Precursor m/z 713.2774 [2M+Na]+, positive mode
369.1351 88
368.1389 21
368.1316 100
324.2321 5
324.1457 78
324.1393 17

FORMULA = C16H19N5O4
RDBE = 10
INSTRUMENT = Bruker timsTOF Pro 2
COLLISION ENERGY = 60 eV
CCS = 271.1
